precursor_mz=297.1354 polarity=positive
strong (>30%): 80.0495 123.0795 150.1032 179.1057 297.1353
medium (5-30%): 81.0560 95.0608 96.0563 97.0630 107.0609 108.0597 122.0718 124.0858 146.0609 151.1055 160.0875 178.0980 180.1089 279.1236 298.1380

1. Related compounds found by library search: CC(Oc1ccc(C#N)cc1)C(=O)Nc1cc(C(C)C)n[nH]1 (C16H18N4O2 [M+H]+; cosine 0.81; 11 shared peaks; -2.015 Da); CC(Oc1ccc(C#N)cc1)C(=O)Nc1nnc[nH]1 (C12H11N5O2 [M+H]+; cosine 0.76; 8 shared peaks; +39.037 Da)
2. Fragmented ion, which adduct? [M+H]+
3. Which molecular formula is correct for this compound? C16H16N4O2
4. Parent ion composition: C16H17N4O2+
5. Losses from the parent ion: H2O (water) to 279.1236
6. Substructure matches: amide, nitrile, benzene ring, pyrazole
7. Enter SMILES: CC(Oc1ccc(C#N)cc1)C(=O)Nc1cc(C2CC2)n[nH]1
8. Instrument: Bruker timsTOF Pro 2
9. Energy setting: stepped 20/40/60 eV
10. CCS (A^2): 181.9
